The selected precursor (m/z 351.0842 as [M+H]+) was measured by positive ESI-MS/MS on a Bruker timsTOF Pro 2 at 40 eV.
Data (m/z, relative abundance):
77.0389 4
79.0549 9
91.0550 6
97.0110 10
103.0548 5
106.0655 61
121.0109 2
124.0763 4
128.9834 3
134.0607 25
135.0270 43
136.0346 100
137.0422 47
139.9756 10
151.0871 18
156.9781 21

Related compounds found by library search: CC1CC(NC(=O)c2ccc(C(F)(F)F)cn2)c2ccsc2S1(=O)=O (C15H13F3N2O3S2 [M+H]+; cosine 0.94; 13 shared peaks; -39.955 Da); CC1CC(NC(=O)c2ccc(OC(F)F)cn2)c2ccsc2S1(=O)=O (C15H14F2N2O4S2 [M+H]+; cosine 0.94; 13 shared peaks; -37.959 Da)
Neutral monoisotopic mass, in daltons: 350.0759
Molecular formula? C16H18N2O3S2
What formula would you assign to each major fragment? 137.0422 C8H9S+, 136.0346 C8H8S+, 135.0270 C8H7S+, 134.0607 C8H8NO+, 106.0655 C7H8N+
Molecular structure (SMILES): CCc1cccc(C(=O)NC2CC(C)S(=O)(=O)c3sccc32)n1
Give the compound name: 6-ethyl-N-[(2S,4S)-2-methyl-1,1-dioxo-2H,3H,4H-1lambda6-thieno[2,3-b]thiopyran-4-yl]pyridine-2-carboxamide
